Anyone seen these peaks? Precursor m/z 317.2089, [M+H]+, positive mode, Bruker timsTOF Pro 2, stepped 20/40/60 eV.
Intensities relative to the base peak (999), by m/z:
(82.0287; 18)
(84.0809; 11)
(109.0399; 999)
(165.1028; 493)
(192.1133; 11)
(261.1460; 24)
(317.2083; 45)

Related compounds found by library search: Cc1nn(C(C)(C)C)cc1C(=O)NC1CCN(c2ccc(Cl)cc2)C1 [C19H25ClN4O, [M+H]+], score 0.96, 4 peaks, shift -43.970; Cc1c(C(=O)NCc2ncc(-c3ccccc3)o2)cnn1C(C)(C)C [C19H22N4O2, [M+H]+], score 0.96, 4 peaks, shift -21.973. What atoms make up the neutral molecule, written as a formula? C16H24N6O. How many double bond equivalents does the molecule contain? 8. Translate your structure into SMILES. Cc1nn(C(C)(C)C)cc1C(=O)N1CCCC(n2ccnn2)C1.
